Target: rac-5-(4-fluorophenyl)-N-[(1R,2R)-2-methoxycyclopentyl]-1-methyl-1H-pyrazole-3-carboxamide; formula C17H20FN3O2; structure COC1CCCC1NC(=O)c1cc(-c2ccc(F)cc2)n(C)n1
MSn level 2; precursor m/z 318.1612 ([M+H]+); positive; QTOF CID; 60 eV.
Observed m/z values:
+, up to 5%: [146.0404 [C9H5FN+], 95.0293 [C6H4F+]]
++, 5 to 30%: [160.0436 [C9H5FN2+], 107.0295]
+++, over 30%: [203.0624 [C11H8FN2O+], 134.0404]
